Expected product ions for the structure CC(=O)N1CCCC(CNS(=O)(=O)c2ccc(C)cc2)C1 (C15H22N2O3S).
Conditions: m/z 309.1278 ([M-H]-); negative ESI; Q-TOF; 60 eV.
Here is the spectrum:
63.9633 / 24 "O2S-" | 64.9707 / 14 "HO2S-" | 78.9738 / 5 "HNO2S-" | 91.0560 / 53 "C7H7-" | 106.0668 / 37 "C7H8N-" | 107.0513 / 8 "C7H7O-" | 155.0174 / 100 "C7H7O2S-" | 170.0260 / 3 | 170.0304 / 20.
CCS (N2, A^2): 177.7
